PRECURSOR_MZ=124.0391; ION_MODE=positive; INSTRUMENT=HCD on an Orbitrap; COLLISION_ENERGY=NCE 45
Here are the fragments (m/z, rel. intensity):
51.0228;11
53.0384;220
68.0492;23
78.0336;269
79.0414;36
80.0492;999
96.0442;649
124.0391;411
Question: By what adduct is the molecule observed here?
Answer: [M+H]+
Question: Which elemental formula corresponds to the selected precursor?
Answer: C6H6NO2+
Question: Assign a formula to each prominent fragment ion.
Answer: 96.0442 C5H6NO+; 80.0492 C5H6N+; 78.0336 C5H4N+
Question: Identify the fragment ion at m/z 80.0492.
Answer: C5H6N+
Question: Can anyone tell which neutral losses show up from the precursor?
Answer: CO (carbon monoxide) to 96.0442; CO2 (carbon dioxide) to 80.0492; CH2O2 (formic acid (or H2O + CO)) to 78.0336
Question: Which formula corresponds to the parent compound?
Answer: C6H5NO2
Question: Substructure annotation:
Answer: carboxylic acid; pyridine
Question: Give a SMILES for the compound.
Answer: O=C(O)c1cccnc1
Question: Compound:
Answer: nicotinic acid
